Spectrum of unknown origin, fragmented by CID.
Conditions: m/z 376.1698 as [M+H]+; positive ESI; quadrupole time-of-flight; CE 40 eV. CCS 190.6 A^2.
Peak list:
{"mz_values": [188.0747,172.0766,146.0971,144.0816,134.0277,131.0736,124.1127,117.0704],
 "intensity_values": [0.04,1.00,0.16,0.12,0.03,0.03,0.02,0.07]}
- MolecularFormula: C19H25N3O3S
- SMILES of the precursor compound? Cc1ccc2[nH]c(C(=O)NC3CCCN(S(=O)(=O)C4CC4)C3)cc2c1C
- Title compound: N-[(3R)-1-(cyclopropanesulfonyl)piperidin-3-yl]-4,5-dimethyl-1H-indole-2-carboxamide
